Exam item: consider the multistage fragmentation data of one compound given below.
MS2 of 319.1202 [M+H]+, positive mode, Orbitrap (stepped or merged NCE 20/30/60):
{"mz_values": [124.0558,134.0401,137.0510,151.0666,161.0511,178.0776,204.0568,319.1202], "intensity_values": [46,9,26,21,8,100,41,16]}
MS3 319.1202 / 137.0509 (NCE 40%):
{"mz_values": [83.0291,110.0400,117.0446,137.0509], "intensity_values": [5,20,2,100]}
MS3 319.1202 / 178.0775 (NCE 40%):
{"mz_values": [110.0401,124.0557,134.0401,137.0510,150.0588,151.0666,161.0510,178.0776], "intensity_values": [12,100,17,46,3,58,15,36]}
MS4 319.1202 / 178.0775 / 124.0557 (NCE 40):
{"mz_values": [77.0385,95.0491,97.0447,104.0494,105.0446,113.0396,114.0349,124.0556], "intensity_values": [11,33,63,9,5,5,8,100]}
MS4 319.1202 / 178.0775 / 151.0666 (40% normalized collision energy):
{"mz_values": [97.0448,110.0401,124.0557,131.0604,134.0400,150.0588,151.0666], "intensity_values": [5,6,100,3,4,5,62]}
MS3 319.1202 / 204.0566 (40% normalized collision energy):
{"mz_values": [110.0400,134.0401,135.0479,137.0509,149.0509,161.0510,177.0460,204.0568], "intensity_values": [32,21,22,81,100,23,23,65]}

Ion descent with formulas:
C15H16FN4O3+, minus C6H7NO3 gives C9H9FN3+, minus C2H2N2 gives C7H7FN+
C15H16FN4O3+, minus C6H7NO3 gives C9H9FN3+, minus CHN gives C8H8FN2+
C15H16FN4O3+, minus C5H9NO2 gives C10H7FN3O+
{"formula": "C15H15FN4O3", "smiles": "O=C(Nc1ccnn1-c1ccc(F)cc1)NC1CC(C(=O)O)C1"}
